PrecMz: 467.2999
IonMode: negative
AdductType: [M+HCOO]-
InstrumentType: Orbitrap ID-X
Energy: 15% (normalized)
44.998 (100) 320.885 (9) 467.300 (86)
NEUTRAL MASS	422.3032
FRAGMENTS	44.998 CHO2-
FORMULA	C25H42O5
RDBE	5
CLASS	Bile acids, alcohols and derivatives
NP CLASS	Terpenoids > Steroids > Cholane steroids
NAME	Methyl cholate
SMILES	COC(=O)CCC(C)C1CCC2C3C(O)CC4CC(O)CCC4(C)C3CC(O)C12C
REPORTED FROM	Pimelobacter simplex
